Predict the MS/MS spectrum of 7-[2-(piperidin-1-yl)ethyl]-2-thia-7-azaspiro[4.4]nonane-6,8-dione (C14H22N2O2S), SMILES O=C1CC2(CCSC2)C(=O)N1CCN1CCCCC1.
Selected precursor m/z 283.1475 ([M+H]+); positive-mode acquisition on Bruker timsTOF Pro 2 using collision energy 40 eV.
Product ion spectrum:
|| mass || Relative ||
|| 86.0609 || 0.04 ||
|| 99.0268 || 0.28 ||
|| 112.1127 || 0.11 ||
|| 127.0218 || 0.18 ||
|| 136.0762 || 0.07 ||
|| 170.0642 || 0.52 ||
|| 198.0590 || 1.00 ||
|| 283.1482 || 0.19 ||
Ion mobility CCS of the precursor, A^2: 167.2
